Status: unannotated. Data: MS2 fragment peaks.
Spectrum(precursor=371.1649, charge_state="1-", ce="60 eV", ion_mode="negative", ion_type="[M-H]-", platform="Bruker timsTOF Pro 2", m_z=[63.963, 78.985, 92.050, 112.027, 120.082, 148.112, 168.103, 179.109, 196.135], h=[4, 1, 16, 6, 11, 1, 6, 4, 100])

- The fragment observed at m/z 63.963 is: O2S-
- The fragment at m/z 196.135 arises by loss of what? C6H9NO3S
- What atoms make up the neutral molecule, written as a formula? C17H28N2O5S
- What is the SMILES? CN(C(=O)NC(C(=O)O)C(C1CCC1)C1CCC1)C1CCS(=O)(=O)C1
